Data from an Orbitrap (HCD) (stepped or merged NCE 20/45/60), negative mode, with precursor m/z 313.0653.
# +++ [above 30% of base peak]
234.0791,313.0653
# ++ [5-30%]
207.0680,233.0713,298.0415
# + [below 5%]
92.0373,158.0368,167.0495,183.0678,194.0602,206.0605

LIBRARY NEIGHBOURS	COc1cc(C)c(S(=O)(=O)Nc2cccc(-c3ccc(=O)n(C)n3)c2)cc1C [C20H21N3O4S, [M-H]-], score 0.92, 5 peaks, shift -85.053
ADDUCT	[M-H]-
FORMULA	C16H14N2O3S
FRAGMENTS	298.0415 C15H10N2O3S-
NEUTRAL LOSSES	CH3 (a methyl radical) to 298.0415
GROUPS	methoxy; sulfonamide; benzene ring; pyridine
SMILES	COc1ccc(S(=O)(=O)Nc2ccncc2)c2ccccc12
